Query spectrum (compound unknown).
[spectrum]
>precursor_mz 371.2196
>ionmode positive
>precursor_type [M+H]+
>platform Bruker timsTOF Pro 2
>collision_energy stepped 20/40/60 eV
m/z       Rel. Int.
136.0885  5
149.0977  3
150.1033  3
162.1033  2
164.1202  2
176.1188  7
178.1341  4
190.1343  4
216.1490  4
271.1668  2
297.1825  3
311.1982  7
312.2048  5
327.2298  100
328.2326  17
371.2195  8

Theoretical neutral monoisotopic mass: 370.2117. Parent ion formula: C19H27N6O2+. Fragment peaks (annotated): 327.2298 C18H27N6+, 311.1982 C17H23N6+, 216.1490 C13H18N3+, 176.1188 C10H14N3+, 136.0885 C7H10N3+. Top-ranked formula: C19H26N6O2. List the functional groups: carboxylic acid, aniline nitrogen, piperidine, pyrimidine. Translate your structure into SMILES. CC(C)(C)c1cc(N2CCC(c3nncn3C3CC3)CC2)nc(C(=O)O)n1. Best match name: 4-tert-butyl-6-[4-(4-cyclopropyl-4H-1,2,4-triazol-3-yl)piperidin-1-yl]pyrimidine-2-carboxylic acid.
